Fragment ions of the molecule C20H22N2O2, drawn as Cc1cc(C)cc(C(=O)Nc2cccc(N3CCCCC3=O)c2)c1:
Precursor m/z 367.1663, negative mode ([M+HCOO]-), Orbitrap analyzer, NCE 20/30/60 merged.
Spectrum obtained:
| m/z | rel. int. | ion |
|---|---|---|
| 41.9980 | 3 | CNO- |
| 44.9976 | 25 |  |
| 159.0555 | 17 | C9H7N2O- |
| 171.0920 | 2 | C11H11N2- |
| 215.0815 | 2 | C12H11N2O2- |
| 265.1333 | 2 | C17H17N2O- |
| 321.1606 | 100 | C20H21N2O2- |
